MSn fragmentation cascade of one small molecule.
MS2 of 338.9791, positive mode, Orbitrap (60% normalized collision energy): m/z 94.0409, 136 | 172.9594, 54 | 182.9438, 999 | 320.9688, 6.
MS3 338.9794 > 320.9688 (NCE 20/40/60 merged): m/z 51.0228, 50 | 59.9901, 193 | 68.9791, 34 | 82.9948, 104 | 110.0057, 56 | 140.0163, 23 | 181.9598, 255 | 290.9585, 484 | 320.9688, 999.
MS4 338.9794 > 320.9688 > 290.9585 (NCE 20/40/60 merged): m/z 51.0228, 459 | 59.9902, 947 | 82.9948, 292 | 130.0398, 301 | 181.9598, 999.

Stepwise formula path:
C13H12BrN2O2S+ -(H2O)-> C13H10BrN2OS+ -(CH2O)-> C12H8BrN2S+
{"adduct": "[M+H]+", "formula": "C13H11BrN2O2S", "smiles": "O=C(Nc1nc2c(s1)COCC2)c1ccccc1Br"}
